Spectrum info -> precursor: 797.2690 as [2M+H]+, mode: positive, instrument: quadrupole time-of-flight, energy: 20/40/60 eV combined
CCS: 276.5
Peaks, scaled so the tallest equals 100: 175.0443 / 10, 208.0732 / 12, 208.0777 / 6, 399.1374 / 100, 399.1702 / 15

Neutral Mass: 398.1300
Formula: C21H22N2O4S
Rdbe: 12
Groups: amide, sulfone, benzene ring, pyridine, furan
Smiles: CS(=O)(=O)CC1(CC(=O)NC(c2cccnc2)c2cc3ccccc3o2)CC1
